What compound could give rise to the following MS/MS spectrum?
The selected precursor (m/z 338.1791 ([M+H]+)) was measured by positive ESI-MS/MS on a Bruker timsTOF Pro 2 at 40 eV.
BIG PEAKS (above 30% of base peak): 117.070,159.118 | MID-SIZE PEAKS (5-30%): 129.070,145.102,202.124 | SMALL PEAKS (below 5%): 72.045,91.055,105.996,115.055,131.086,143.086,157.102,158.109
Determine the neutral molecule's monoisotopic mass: 337.1712
Parent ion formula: C18H28NO3S+
Product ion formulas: 202.124 C13H16NO+; 159.118 C12H15+; 145.102 C11H13+; 129.070 C10H9+; 117.070 C9H9+
Looking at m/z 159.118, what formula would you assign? C12H15+
Neutral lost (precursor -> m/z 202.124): C5H12O2S
Diagnostic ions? 91.055 = benzyl/tropylium
Elemental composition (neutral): C18H27NO3S
What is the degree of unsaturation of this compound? 6
Substructures: amide; benzene ring
Compound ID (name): N-[(1-methyl-1,2,3,4-tetrahydronaphthalen-1-yl)methyl]-2-(2-methylpropane-2-sulfonyl)acetamide
Elucidated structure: CC1(CNC(=O)CS(=O)(=O)C(C)(C)C)CCCc2ccccc21
